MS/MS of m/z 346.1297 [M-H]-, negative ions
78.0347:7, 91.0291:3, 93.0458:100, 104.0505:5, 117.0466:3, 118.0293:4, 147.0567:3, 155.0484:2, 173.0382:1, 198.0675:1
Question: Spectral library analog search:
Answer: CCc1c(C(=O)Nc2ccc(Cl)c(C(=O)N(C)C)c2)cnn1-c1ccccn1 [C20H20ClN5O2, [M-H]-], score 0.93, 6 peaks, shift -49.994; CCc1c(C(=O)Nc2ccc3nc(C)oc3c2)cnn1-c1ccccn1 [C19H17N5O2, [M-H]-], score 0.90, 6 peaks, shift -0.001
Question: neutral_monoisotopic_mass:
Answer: 347.1382
Question: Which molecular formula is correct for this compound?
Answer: C19H17N5O2
Question: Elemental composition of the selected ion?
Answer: C19H16N5O2-
Question: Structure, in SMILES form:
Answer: c12ccc(NC(=O)c3cnn(-c4ccccn4)c3CC)cc1C(=O)NC2
Question: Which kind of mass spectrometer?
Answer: Bruker timsTOF Pro 2
Question: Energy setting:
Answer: 60 eV
Question: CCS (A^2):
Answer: 190.9
